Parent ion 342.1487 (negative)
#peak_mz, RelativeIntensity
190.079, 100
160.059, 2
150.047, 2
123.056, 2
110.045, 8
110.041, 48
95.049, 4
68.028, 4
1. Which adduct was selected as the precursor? [M-H]-
2. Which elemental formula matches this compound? C16H18FN7O
3. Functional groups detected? urea, benzene ring, pyrazole, aryl fluoride
4. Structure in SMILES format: c1ccc(F)cc1-n1nc(NC(=O)NCCCn2ccnn2)cc1C
5. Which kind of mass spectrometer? Bruker timsTOF Pro 2
6. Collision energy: 40 eV
7. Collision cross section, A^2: 186.1
